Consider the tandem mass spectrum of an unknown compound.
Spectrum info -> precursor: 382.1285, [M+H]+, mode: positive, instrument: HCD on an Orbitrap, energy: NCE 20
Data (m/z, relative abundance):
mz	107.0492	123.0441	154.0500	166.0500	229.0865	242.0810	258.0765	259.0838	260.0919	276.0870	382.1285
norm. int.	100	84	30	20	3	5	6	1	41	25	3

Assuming [M+H]+, what neutral mass results? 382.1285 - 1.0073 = 381.1212 Da.
The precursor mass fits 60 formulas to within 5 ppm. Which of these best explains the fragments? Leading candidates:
C21H19NO6 0.0 ppm, 100%
C11H17F2N7O6 +1.0 ppm, 100%
C14H19N7O4S -1.8 ppm, 100%
Tie-break: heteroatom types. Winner C21H19NO6 (0.0 ppm, RDBE 13); runner-up C11H17F2N7O6 needs more element kinds.
Candidate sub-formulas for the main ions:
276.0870 C14H14NO5+, loss of C7H6O
260.0919 C14H14NO4+, loss of C7H6O2
258.0765 C14H12NO4+, loss of C7H8O2
166.0500 C8H8NO3+, loss of C13H12O3
154.0500 C7H8NO3+, loss of C14H12O3
123.0441 C7H7O2+, loss of C14H13NO4
107.0492 C7H7O+, loss of C14H13NO5
So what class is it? Phenylmethylamines
The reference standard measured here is Lavendustin A, C21H19NO6, O=C(O)c1cc(N(Cc2ccccc2O)Cc2cc(O)ccc2O)ccc1O.
